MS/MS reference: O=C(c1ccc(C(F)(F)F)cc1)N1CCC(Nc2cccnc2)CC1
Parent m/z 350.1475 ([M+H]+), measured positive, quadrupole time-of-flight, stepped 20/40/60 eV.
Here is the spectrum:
STRONG at m/z 145.0270 [C7H4F3+], 173.0224 [C8H4F3O+], 350.1490 [C18H19F3N3O+].
MEDIUM at m/z 256.0952 [C13H13F3NO+].
CCS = 187.7
